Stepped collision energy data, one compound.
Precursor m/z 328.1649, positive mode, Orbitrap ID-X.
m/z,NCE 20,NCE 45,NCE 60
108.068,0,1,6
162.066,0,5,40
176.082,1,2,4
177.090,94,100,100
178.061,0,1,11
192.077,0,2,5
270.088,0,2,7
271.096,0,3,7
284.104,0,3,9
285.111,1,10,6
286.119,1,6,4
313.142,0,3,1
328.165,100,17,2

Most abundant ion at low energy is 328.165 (C18H22N3O3+); at high energy it is 177.090 (C9H11N3O+).
Selected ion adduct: [M+H]+
Annotate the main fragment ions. 178.061 C8H8N3O2+; 177.090 C9H11N3O+; 162.066 C8H8N3O+
Provide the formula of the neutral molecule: C18H21N3O3
Any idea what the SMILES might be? CCCOc1cccc(Oc2cc3c(cc2N)n(C)c(=O)n3C)c1
